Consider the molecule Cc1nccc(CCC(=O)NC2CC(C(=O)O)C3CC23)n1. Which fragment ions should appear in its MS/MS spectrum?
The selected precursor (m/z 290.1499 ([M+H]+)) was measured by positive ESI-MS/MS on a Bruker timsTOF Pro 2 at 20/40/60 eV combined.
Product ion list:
77.040(26) / 79.056(36) / 93.048(51) / 121.077(424) / 149.072(999) / 290.151(134)
